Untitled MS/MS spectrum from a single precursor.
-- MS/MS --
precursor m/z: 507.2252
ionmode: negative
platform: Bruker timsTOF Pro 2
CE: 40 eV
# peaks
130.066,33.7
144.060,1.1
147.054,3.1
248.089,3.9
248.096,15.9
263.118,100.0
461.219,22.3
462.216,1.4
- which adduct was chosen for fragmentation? [M+HCOO]-
- Monoisotopic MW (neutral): 462.2267
- Elemental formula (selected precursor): C27H31N4O6-
- What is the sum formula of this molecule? C26H30N4O4
- In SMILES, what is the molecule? CCOC(=O)N1CCC(NC(=O)c2cn(Cc3ccccc3)nc2-c2ccc(OC)cc2)CC1
